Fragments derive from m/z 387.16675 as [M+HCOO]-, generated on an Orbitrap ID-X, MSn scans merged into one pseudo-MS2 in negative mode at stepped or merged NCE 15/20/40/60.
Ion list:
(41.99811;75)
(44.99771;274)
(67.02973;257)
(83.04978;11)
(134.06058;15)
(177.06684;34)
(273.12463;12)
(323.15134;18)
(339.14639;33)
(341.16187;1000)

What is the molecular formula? C18H22N4O3. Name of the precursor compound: rac-N-[(1R,2R)-2-hydroxy-4-[(1H-pyrazol-1-yl)methyl]cyclopentyl]-2H,3H,4H-pyrano[2,3-b]pyridine-6-carboxamide. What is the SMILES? c1ccn(CC2CC(O)C(NC(=O)c3cnc4c(c3)CCCO4)C2)n1.
